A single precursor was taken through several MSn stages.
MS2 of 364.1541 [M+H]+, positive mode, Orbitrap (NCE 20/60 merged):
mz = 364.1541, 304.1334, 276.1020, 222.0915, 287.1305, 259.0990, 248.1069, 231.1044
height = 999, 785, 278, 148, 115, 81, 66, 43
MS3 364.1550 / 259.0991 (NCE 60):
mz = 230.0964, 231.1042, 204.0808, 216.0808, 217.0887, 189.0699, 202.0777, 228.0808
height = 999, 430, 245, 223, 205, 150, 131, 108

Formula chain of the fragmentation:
C22H22NO4+, minus C4H9O3 gives C18H13NO+
{"formula": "C22H21NO4", "smiles": "COC(=O)C(O)c1c(C)nc2ccccc2c1-c1ccc2c(c1)CCCO2"}
